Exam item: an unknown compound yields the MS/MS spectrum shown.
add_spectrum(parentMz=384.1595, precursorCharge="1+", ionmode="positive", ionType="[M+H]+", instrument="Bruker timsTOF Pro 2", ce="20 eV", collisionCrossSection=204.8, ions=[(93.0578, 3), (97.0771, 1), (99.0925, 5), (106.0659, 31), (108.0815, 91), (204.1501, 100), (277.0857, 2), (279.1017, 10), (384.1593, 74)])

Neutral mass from [M+H]+: 384.1595 - 1.0073 = 383.1522 Da.
10 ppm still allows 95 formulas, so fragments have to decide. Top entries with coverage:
C10H25N9O3S2 +0.1 ppm, 100%
C18H21N7OS -1.6 ppm, 100%
C20H22ClN5O +2.4 ppm, 100%
C20H22ClN5O and C10H25N9O3S2 explain the fragments about equally well. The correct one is C20H22ClN5O (+2.4 ppm, RDBE 12).
Major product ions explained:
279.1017 C13H16ClN4O+, loss of C7H7N
204.1501 C12H18N3+, loss of C8H5ClN2O
108.0815 C7H10N+, loss of C13H13ClN4O
106.0659 C7H8N+, loss of C13H15ClN4O
99.0925 C5H11N2+, loss of C15H12ClN3O
Substructures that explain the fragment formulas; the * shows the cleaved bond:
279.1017 *N1CCN(Cc2nc(-c3ccc(Cl)cc3)no2)CC1
204.1501 *CN1CCN(Cc2cccnc2C)CC1
108.0815 *Cc1cccnc1C
106.0659 *Cc1cccnc1C
Result: 1-{[3-(4-chlorophenyl)-1,2,4-oxadiazol-5-yl]methyl}-4-[(2-methylpyridin-3-yl)methyl]piperazine | C20H22ClN5O | Cc1ncccc1CN1CCN(Cc2nc(-c3ccc(Cl)cc3)no2)CC1
